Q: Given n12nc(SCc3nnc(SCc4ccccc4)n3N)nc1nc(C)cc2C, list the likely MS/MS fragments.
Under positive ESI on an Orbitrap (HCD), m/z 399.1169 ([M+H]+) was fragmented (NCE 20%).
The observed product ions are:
91.0537:235[C7H7+] 219.0696:44[C10H11N4S+] 271.1011:87 294.0590:33[C10H12N7S2+] 399.1168:999[C17H19N8S2+]
